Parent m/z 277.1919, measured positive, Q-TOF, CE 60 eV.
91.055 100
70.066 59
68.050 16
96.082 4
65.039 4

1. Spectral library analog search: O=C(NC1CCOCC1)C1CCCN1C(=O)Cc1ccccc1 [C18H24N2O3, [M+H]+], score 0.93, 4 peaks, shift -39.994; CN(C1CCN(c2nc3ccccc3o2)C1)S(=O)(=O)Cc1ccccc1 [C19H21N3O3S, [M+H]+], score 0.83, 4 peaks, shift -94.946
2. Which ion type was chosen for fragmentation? [M+H]+
3. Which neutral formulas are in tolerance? C9H24N8S (+0.6 ppm), C16H24N2O2 (+3.1 ppm), C11H25ClN6 (+6.2 ppm); 8 CHNOPSFCl formulas within 10 ppm
4. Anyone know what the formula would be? C16H24N2O2
5. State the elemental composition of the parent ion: C16H25N2O2+
6. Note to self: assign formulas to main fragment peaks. 91.055 C7H7+, 70.066 C4H8N+, 68.050 C4H6N+
7. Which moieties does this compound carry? amide, primary amine, benzene ring, pyrrolidine
8. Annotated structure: C1CC(OCCCc2ccccc2)CN1C(=O)C(C)N
9. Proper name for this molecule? (2R)-2-amino-1-[3-(3-phenylpropoxy)pyrrolidin-1-yl]propan-1-one
